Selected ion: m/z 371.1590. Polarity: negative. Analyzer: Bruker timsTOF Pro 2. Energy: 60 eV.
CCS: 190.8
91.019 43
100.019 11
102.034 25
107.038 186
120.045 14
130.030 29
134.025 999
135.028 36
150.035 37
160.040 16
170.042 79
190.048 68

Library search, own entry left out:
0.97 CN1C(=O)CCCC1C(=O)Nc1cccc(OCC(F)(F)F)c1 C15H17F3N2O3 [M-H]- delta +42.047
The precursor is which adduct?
[M-H]-
Which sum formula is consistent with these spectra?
C18H23F3N2O3
Elemental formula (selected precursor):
C18H22F3N2O3-
Predicted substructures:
amide; tertiary amine; benzene ring; morpholine; trifluoromethyl
What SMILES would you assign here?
O=C(Nc1cccc(OCC(F)(F)F)c1)C1COCCN1C1CCCC1
